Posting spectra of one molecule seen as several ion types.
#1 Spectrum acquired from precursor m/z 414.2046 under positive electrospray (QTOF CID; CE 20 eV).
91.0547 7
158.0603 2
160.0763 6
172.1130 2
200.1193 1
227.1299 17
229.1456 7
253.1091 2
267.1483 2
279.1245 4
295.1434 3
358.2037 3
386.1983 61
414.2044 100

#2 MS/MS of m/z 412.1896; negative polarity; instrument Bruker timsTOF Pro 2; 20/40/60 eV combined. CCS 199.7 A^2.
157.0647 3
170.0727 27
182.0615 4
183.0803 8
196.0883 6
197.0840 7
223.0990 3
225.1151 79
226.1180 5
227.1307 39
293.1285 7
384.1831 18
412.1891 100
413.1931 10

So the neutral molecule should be 413.1973 from 414.2046 as [M+H]+; 413.1969 from 412.1896 as [M-H]-.
Formula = C23H23N7O
Fragments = from the [M-H]- precursor, 227.1307 C13H15N4-; 225.1151 C13H13N4-; 197.0840 C11H9N4-; 196.0883 C12H10N3-; 170.0727 C10H8N3-
Smiles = O=C(c1cn(Cc2ccccc2)nn1)N1CCCC(c2n[nH]c(-c3ccccc3)n2)C1
